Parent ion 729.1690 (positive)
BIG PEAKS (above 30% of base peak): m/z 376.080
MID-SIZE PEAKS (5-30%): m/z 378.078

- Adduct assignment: [2M+Na]+
- Proposed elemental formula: C17H17F2NO3S
- Instrument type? Bruker timsTOF Pro 2
- Energy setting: 20 eV
- Collision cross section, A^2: 254.8
